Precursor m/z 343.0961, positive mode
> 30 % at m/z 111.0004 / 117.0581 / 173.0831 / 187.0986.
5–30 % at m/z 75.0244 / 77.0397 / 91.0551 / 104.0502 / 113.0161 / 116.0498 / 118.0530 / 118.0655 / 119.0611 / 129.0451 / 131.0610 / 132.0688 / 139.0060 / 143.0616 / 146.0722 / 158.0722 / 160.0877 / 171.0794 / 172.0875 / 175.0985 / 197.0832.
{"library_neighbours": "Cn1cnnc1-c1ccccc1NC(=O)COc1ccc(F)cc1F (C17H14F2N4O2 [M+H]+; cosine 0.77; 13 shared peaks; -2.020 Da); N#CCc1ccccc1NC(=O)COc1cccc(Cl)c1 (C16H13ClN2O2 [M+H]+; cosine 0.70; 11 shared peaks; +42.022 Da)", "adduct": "[M+H]+", "formula": "C17H15ClN4O2", "diagnostic_ions": "77.0397 = phenyl", "groups": "amide; benzene ring; aryl chloride", "smiles": "Cn1cnnc1-c1ccccc1NC(=O)COc1ccc(Cl)cc1", "name": "2-(4-chlorophenoxy)-N-[2-(4-methyl-4H-1,2,4-triazol-3-yl)phenyl]acetamide", "instrument": "Bruker timsTOF Pro 2", "collision_energy": "60 eV", "ccs": "177.6"}
